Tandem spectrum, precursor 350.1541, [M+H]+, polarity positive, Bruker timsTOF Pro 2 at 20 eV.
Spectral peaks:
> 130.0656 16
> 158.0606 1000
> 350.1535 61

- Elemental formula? C17H23N3O3S
- What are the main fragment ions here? 158.0606 C10H8NO+
- Output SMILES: c1cc(C(=O)NCC2CCN(S(C)(=O)=O)CC2)c2ccn(C)c2c1
